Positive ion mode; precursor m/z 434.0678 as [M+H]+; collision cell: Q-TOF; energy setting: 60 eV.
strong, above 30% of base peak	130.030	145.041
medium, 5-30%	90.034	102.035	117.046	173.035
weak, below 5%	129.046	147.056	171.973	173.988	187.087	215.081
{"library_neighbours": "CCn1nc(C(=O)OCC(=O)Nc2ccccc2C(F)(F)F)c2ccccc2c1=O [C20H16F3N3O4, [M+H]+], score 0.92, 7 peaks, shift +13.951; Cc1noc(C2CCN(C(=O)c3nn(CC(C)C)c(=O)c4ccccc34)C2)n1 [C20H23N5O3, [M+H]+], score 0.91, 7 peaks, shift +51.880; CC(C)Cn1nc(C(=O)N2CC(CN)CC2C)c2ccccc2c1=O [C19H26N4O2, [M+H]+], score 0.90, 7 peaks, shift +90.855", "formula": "C20H17Cl2N3O4", "smiles": "CCCn1nc(C(=O)OCC(=O)Nc2c(Cl)cccc2Cl)c2ccccc2c1=O"}
